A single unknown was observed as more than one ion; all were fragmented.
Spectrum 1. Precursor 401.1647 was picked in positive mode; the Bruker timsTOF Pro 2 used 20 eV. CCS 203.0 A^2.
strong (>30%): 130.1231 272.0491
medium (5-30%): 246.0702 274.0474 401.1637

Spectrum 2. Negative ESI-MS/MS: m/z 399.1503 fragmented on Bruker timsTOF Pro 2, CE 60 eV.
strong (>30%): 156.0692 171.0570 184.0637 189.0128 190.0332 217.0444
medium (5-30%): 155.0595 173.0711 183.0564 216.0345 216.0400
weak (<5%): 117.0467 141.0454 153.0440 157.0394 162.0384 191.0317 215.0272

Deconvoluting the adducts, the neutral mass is 400.1574 from 401.1647 as [M+H]+; 400.1576 from 399.1503 as [M-H]-.
FORMULA	C20H24N4O3S
FRAGMENTS	from the [M+H]+ precursor, 272.0491 C13H10N3O2S+, 246.0702 C12H12N3OS+, 130.1231 C7H16NO+
SMILES	CC(CC1CCOC1)NC(=O)Nc1nc(-c2ccc3c(c2)CCC(=O)N3)cs1
